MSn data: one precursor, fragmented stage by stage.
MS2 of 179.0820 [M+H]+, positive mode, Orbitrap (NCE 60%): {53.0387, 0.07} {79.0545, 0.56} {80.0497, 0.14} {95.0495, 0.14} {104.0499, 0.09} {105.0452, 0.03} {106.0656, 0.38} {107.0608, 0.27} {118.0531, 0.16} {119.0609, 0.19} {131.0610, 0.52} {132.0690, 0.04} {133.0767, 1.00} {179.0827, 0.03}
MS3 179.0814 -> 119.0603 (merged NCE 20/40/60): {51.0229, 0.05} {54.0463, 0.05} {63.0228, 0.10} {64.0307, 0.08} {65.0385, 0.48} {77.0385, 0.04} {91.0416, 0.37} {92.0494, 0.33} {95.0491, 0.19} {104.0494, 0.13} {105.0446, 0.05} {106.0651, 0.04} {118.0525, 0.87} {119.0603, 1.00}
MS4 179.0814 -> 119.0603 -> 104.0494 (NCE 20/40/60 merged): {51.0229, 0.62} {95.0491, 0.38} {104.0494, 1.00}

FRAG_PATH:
C9H11N2O2+ -(C2H4O2)-> C7H7N2+ -(HN)-> C7H6N+
1. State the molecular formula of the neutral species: C9H10N2O2
2. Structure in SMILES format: O=C(O)C1CCc2ncncc2C1
